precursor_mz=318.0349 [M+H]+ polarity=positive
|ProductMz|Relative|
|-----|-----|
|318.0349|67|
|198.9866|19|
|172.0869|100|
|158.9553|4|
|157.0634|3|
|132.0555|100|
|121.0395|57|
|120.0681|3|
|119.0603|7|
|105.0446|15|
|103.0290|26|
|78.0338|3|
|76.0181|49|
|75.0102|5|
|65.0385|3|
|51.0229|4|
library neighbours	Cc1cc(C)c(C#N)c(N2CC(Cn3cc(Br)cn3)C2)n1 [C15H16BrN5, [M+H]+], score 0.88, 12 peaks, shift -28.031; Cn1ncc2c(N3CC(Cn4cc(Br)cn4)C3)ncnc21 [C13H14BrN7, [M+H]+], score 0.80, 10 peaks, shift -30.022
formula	C13H12BrN5
precursor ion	C13H13BrN5+
smiles	c1cc(C#N)cnc1N1CC(Cn2cc(Br)cn2)C1
instrument	Orbitrap ID-X, MSn scans merged into one pseudo-MS2
collision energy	stepped or merged NCE 20/40/45/60
